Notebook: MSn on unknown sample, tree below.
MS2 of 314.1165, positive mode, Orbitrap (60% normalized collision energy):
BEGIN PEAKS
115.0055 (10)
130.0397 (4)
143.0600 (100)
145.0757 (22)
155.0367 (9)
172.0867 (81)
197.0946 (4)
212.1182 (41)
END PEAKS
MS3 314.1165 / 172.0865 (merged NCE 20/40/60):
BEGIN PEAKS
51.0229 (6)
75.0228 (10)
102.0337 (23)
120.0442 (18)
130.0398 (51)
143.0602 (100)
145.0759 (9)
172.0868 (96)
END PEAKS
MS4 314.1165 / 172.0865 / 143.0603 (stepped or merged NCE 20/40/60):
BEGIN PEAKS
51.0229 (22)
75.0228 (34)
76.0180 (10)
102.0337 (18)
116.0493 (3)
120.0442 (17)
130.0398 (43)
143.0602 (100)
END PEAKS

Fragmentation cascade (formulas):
C16H17ClN5+, minus C6H7ClN2 gives C10H10N3+, minus CH3N gives C9H7N2+
Which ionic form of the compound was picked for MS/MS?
[M+H]+
From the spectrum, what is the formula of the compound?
C16H16ClN5
Predicted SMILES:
Cc1nc2ccccc2nc1N1CC(Cn2cc(Cl)cn2)C1
